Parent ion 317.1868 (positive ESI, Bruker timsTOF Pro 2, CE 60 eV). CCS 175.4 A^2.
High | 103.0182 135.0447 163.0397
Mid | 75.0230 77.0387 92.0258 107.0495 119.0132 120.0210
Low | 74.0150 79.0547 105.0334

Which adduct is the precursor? [M+H]+. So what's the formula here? C18H24N2O3. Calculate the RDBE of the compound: 8. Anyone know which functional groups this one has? ester, amide, methoxy, tertiary amine, benzene ring, piperidine, pyrrolidine. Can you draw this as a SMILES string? C(=O)(OC)c1cccc(C(=O)N2CCC(N3CCCC3)CC2)c1.
